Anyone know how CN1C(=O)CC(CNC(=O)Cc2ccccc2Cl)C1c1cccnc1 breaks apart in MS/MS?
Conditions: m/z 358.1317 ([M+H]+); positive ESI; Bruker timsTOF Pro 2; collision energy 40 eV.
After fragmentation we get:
- Large: 125.016 146.061 177.103
- Medium: 92.050 118.066 119.073 130.066 132.082 175.087 206.130
- Small: 117.058 120.081 158.061 189.103
CCS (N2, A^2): 182.7
